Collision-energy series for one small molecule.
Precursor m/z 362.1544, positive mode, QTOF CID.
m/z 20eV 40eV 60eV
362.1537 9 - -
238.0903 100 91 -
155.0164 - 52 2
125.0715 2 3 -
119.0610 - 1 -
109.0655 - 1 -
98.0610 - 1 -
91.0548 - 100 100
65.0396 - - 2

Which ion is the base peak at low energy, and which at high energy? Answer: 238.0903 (C12H16NO2S+) and 91.0548 (C7H7+), respectively.
Which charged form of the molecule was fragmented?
[M+H]+
Which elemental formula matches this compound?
C18H23N3O3S
Predicted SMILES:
Cc1cccc(S(=O)(=O)N2CCCCC2c2nnc(C3CCC3)o2)c1
